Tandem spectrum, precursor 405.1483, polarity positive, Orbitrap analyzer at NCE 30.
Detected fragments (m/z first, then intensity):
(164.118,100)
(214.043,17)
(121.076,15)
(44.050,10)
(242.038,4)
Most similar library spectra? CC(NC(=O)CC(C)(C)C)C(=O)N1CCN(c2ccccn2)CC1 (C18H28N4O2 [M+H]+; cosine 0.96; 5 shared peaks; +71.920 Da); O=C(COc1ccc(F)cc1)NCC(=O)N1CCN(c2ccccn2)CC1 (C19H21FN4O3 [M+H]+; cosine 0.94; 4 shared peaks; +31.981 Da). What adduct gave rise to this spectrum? [M+H]+. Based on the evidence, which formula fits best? C20H22ClFN4O2. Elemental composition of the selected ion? C20H23ClFN4O2+. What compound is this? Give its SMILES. CC(NC(=O)Cc1c(F)cccc1Cl)C(=O)N1CCN(c2ccccn2)CC1. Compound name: 2-(2-CHLORO-6-FLUOROPHENYL)-N-{1-OXO-1-[4-(PYRIDIN-2-YL)PIPERAZIN-1-YL]PROPAN-2-YL}ACETAMIDE.
